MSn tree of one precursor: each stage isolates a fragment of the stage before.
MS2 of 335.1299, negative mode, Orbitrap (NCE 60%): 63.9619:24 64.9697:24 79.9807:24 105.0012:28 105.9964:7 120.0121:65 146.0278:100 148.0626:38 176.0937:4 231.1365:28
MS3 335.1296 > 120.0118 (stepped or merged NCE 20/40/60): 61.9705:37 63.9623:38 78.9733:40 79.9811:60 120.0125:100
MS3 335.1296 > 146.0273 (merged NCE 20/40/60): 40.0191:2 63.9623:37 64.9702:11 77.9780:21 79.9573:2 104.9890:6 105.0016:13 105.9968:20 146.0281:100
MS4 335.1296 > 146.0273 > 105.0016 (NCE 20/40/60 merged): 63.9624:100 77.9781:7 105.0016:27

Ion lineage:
C14H19N6O2S- -(C11H13N5)-> C3H6NO2S-
C14H19N6O2S- -(C9H11N5)-> C5H8NO2S- -(C2H3N)-> C3H5O2S-
adduct: [M-H]-
formula: C14H20N6O2S
smiles: Cn1ncc2c(N3CCC(NS(=O)(=O)C4CC4)CC3)ncnc21
